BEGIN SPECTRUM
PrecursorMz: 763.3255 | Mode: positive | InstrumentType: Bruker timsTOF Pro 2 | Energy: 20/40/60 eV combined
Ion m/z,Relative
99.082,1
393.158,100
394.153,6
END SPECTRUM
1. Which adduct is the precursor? [2M+Na]+
2. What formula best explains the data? C16H26N4O4S
3. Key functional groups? lactam; sulfonamide; pyrazole
4. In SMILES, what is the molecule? Cc1cc(N2CCCC(NS(=O)(=O)CC3CCOCC3)C2=O)n(C)n1
